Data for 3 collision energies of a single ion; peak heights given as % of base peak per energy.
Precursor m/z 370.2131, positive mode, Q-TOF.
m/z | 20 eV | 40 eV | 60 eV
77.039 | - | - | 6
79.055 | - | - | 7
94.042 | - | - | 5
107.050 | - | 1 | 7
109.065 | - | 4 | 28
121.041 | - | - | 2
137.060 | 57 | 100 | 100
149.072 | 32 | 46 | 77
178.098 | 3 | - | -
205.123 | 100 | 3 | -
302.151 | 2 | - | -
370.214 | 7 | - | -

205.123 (C13H17O2+) is most intense at low collision energy but is overtaken by 137.060 (C8H9O2+) at high collision energy.
Which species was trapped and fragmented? [M+H]+. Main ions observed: 205.123 C13H17O2+; 149.072 C8H9N2O+; 137.060 C8H9O2+; 109.065 C7H9O+. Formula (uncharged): C21H27N3O3. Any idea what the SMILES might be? COc1ccc(CNC(=O)c2cnn3c2CCCC3)c(OC2CCCC2)c1. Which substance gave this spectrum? N-{[2-(cyclopentyloxy)-4-methoxyphenyl]methyl}-4H,5H,6H,7H-pyrazolo[1,5-a]pyridine-3-carboxamide.
